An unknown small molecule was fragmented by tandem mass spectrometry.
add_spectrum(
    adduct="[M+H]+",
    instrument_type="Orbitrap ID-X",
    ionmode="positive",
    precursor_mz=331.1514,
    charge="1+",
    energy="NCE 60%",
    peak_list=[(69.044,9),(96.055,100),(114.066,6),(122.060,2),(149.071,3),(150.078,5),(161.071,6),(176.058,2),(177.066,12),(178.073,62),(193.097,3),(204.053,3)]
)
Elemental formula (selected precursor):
C15H19N6O3+
Dominant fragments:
177.066 C9H9N2O2+; 161.071 C9H9N2O+; 96.055 C4H6N3+
Name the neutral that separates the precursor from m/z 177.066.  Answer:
C6H10N4O
Which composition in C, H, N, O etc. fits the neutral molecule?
C15H18N6O3
Substructures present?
lactam; methoxy; urea; benzene ring
Output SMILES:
COc1cc2c(cc1NC(=O)NCc1cnn(C)n1)NC(=O)CC2
